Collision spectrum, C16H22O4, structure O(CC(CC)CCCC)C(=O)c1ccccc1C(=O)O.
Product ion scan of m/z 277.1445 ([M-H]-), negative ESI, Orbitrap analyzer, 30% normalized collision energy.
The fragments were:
STRONG, 30-100%: 121.029 [C7H5O2-], 127.112 [C8H15O-], 134.037 [C8H6O2-] | MEDIUM, 5-30%: 107.050 [C7H7O-], 147.008 [C8H3O3-] | WEAK, 0-5%: 129.128 [C8H17O-], 135.045 [C8H7O2-], 165.019 [C8H5O4-]
